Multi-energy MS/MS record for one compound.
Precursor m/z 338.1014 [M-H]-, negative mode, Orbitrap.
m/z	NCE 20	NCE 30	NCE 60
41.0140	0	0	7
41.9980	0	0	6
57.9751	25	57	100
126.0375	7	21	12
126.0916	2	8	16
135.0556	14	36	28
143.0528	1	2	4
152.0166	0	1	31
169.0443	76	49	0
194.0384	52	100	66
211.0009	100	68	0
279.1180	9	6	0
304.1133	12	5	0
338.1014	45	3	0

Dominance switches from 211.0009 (C8H7N2OS2-) to 57.9751 (CNS-) across the collision energy range.
Q: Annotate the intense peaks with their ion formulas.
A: 211.0009 C8H7N2OS2-; 169.0443 C7H9N2OS-; 152.0166 C7H6NOS-; 126.0916 C7H12NO-; 126.0375 C6H8NS-; 57.9751 CNS-
Q: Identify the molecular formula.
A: C15H21N3O2S2
Q: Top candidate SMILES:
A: Cc1sc(NC(=S)NC(=O)C2CCCCC2)c(C(N)=O)c1C
